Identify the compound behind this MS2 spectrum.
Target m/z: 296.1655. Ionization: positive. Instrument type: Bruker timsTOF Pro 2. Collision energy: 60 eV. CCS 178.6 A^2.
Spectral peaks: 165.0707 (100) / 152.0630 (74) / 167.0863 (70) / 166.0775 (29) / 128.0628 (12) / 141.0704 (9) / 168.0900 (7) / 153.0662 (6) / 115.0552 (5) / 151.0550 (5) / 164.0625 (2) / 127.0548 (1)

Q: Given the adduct [M+H]+, what is the neutral mass? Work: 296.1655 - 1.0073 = 295.1582 Da.
At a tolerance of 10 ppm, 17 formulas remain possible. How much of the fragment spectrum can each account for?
C10H23FN5O2P +3.0 ppm, 65%
C19H21NO2 +3.4 ppm, 87%
C9H19F2N7O2 +4.7 ppm, 64%
C12H18FN7O +8.6 ppm, 85%
C14H19F2N5 -8.9 ppm, 32%
Tied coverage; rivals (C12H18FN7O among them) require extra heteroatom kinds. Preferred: C19H21NO2, +3.4 ppm, RDBE 10.
Reading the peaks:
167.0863 C13H11+, loss of C6H11NO2
165.0707 C13H9+, loss of C6H13NO2
152.0630 C12H8+, loss of C7H14NO2
141.0704 C11H9+, loss of C8H13NO2
128.0628 C10H8+, loss of C9H14NO2
Structural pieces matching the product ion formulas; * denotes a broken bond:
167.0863 *Cc1ccc(-c2ccccc2)cc1
165.0707 *Cc1ccc(-c2ccccc2)cc1
152.0630 *c1ccc(-c2ccccc2)cc1
The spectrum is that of 1-({[1,1'-biphenyl]-4-yl}methyl)piperidine-3-carboxylic acid, C19H21NO2, SMILES O=C(O)C1CCCN(Cc2ccc(-c3ccccc3)cc2)C1.
